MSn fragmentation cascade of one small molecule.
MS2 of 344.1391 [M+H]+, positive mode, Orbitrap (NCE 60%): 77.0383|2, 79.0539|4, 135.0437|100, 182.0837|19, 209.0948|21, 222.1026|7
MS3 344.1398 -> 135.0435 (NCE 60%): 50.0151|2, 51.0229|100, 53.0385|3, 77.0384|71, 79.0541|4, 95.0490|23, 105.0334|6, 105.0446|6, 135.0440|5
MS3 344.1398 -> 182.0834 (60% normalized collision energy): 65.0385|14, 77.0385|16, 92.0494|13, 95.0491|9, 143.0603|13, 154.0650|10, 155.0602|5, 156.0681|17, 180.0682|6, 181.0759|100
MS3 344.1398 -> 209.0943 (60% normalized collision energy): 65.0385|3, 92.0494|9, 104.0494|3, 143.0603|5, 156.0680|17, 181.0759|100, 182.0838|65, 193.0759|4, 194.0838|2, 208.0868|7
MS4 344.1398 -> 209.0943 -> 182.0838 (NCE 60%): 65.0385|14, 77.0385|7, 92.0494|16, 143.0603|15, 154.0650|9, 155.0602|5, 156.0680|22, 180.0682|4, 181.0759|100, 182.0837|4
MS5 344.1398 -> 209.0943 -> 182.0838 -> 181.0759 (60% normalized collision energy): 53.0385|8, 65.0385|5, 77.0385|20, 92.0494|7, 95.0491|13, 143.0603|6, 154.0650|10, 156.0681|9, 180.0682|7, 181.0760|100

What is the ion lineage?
C21H18N3O2+ -(C13H11N3)-> C8H7O2+
C21H18N3O2+ -(C8H7O2)-> C13H11N3+ -(CHN)-> C12H10N2+ -(H)-> C12H9N2+
formula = C21H17N3O2
smiles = c1cc(NCc2ccc3c(c2)OCO3)cc(-c2nc3ccccc3[nH]2)c1
